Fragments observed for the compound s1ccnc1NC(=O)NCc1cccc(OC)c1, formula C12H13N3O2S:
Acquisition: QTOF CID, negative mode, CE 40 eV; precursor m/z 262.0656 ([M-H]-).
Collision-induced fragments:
MEDIUM (5 to 30%): 65.0132, 71.9913. LARGE (over 30%): 99.0019 [C3H3N2S-].
CCS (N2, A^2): 158.6
